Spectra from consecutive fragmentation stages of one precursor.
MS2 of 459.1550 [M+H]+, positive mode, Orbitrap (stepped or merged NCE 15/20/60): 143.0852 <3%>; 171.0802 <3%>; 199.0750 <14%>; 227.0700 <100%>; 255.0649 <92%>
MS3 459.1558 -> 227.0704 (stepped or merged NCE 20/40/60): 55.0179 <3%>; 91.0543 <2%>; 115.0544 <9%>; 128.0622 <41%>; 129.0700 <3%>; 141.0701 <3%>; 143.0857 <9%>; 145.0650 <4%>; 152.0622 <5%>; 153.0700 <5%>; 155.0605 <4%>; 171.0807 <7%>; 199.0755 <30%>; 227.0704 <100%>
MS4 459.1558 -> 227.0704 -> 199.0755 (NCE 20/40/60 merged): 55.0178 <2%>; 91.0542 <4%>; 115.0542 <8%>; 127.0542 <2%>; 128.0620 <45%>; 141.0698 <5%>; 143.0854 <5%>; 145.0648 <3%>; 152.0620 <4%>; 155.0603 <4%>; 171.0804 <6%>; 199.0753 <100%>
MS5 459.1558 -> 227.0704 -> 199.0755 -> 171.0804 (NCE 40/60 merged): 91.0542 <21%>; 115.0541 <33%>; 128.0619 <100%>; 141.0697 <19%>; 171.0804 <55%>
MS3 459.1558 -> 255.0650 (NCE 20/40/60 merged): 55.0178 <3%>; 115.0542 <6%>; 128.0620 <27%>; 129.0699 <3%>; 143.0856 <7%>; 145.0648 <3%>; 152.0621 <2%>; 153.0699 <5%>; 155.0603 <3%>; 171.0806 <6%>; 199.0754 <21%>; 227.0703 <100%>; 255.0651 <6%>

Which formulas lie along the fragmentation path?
C26H23N2O6+ -(C12H12N2O3)-> C14H11O3+ -(CO)-> C13H11O2+ -(CO)-> C12H11O+
C26H23N2O6+ -(C11H12N2O2)-> C15H11O4+
{"formula": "C26H22N2O6", "class": "Phenylpropanoids and polyketides > Coumarins and derivatives > Furanocoumarins", "smiles": "Cc1coc2cc3oc(=O)c(CC(=O)NC(Cc4c[nH]c5ccccc45)C(=O)O)c(C)c3cc12", "name": "EiM07-29544"}
